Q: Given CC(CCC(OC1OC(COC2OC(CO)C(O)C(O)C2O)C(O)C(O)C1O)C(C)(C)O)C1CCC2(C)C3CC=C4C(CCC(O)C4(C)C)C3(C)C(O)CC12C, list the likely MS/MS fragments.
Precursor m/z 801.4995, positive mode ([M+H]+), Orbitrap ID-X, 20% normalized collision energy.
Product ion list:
85.0282(200) C4H5O2+
145.0494(332) C6H9O4+
163.0599(245) C6H11O5+
207.1744(107) C14H23O+
405.3513(236) C30H45+
423.3615(999) C30H47O+
441.3722(602) C30H49O2+
459.3824(121) C30H51O3+
